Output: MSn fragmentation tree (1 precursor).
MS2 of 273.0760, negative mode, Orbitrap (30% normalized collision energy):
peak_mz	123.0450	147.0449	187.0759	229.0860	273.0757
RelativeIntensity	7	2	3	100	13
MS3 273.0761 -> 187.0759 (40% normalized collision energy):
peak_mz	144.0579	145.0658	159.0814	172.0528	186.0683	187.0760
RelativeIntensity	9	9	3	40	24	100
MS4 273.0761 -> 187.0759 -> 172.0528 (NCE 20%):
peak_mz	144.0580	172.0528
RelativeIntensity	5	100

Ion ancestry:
C15H13O5- -(C3H2O3)-> C12H11O2- -(CH3)-> C11H8O2-
Q: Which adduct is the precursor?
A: [M-H]-
Q: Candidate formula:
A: C15H14O5
Q: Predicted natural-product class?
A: Shikimates and Phenylpropanoids; Phenolic acids (C6-C1); Simple phenolic acids
Q: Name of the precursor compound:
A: 10-deoxygerfelin
Q: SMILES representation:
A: Cc1cc(O)cc(Oc2cc(C)c(C(=O)O)c(O)c2)c1
Q: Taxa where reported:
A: Aspergillus fumigatus
